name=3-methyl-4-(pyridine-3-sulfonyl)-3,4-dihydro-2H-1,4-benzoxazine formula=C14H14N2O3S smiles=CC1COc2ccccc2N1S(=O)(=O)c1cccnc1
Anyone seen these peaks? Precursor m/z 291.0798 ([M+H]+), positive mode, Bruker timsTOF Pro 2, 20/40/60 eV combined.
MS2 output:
77.0389, 7 / 79.0421, 80 / 91.0545, 3 / 93.0707, 3 /
96.0448, 6 / 103.0547, 9 / 104.0512, 5 / 105.0576, 5 /
106.0650, 3 / 120.0448, 2 / 120.0813, 17 / 130.0658, 3 /
131.0496, 6 / 133.0528, 11 / 134.0598, 7 / 144.0119, 100 /
146.0090, 5 / 148.0762, 61 / 291.0802, 26
CCS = 161.3
